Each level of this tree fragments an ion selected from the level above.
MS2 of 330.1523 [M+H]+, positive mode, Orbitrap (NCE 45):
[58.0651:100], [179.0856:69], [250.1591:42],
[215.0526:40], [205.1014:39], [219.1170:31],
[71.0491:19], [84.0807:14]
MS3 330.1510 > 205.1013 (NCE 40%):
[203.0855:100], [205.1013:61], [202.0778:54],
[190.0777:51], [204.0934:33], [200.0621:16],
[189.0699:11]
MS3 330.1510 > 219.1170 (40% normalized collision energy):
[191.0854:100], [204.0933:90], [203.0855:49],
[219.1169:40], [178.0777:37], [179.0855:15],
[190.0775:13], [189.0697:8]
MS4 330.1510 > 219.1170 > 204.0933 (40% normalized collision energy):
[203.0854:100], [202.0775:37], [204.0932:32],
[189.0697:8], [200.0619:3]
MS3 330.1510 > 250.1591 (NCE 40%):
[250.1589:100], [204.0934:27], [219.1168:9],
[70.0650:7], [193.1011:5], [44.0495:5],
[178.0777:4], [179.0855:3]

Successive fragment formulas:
C19H24NO2S+ -(C3H11NO2S)-> C16H13+
C19H24NO2S+ -(C2H9NO2S)-> C17H15+ -(CH3)-> C16H12+
C19H24NO2S+ -(CH4O2S)-> C18H20N+
1. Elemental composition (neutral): C19H23NO2S
2. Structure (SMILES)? CN(C)CCCC1c2ccccc2-c2ccccc2CS1(=O)=O
